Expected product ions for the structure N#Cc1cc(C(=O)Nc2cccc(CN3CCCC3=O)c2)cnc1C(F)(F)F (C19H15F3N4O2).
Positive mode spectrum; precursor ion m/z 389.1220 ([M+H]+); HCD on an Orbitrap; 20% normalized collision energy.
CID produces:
86.0597/0.05
98.0597/0.15
203.1052/0.06
304.0695/1.00
322.0799/0.56
371.1116/0.03
389.1221/0.63
